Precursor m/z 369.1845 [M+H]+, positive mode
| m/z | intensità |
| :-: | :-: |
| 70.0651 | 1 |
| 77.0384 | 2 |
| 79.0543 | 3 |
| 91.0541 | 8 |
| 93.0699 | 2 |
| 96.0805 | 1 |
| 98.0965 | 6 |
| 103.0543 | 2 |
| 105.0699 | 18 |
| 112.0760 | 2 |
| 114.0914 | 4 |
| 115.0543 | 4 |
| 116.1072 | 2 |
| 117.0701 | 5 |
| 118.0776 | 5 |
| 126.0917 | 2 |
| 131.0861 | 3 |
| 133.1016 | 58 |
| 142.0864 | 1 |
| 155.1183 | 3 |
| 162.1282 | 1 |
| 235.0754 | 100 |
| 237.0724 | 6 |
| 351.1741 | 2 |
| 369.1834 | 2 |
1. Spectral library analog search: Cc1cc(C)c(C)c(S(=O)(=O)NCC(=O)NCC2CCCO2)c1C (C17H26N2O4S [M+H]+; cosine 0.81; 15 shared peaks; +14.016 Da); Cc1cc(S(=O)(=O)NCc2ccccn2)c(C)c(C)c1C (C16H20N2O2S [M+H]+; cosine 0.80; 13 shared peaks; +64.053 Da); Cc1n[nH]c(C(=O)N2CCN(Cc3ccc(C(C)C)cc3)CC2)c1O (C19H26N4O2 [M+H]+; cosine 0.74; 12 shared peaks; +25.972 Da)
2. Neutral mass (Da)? 368.1770
3. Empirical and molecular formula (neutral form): C18H28N2O4S
4. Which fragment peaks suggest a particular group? 77.0384 = phenyl
5. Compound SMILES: Cc1cc(C)c(C)c(S(=O)(=O)NCC(=O)N2CC(C)OC(C)C2)c1C
6. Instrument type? Bruker timsTOF Pro 2
7. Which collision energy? stepped 20/40/60 eV
8. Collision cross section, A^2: 190.9
